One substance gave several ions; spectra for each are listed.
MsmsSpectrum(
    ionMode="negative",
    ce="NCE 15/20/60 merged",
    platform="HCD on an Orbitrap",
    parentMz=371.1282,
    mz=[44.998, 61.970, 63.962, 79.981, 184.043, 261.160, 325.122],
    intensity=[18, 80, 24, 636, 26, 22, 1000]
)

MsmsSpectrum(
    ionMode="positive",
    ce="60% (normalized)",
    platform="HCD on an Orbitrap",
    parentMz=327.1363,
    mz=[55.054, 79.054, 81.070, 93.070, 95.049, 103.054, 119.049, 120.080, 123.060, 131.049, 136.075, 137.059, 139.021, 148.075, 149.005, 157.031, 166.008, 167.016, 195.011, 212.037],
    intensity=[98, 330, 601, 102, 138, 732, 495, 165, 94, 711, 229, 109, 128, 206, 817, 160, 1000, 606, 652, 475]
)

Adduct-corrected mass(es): 326.1300 from 371.1282 as [M+HCOO]-; 326.1290 from 327.1363 as [M+H]+.
Write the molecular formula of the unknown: C15H22N2O4S. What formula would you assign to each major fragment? from the [M+HCOO]- precursor, 325.122 C15H21N2O4S-, 79.981 H2NO2S-, 61.970 NOS-. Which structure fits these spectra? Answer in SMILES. Cc1cc(C(=O)NC2CCCOCC2)cc(S(N)(=O)=O)c1C.
